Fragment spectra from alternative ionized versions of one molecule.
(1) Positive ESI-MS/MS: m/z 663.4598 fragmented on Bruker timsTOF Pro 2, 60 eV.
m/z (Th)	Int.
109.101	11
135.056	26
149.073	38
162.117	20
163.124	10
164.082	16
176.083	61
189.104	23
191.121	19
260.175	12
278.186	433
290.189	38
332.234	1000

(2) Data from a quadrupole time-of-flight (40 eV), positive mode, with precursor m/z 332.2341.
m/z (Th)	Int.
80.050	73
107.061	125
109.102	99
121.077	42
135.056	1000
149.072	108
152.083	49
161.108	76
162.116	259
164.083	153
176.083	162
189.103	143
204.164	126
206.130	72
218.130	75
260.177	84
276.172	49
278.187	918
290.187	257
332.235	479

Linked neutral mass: 331.2263 from 663.4598 as [2M+H]+; 331.2268 from 332.2341 as [M+H]+
formula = C19H29N3O2
fragments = from the [M+H]+ precursor, 290.187 C16H24N3O2+; 278.187 C15H24N3O2+; 176.083 C9H10N3O+; 162.116 C10H14N2+; 135.056 C7H7N2O+
smiles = C1(O)C(C)(C)CN(C(=O)c2ccnc(N(C)CC3CC3)c2)C1(C)C
